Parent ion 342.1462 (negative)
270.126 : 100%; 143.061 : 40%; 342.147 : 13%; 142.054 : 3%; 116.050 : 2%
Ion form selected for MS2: [M-H]-
Neutral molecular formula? C18H21N3O4
Deduce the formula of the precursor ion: C18H20N3O4-
Main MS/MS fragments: 270.126 C15H16N3O2-, 143.061 C9H7N2-, 142.054 C9H6N2-
Inferred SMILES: O=C(O)CCN(C(=O)c1ccc(-n2cccn2)cc1)C1CCOCC1
Name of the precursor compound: 3-[N-(oxan-4-yl)-1-[4-(1H-pyrazol-1-yl)phenyl]formamido]propanoic acid
Instrument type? Bruker timsTOF Pro 2
CE: 20/40/60 eV combined
CCS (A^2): 190.0
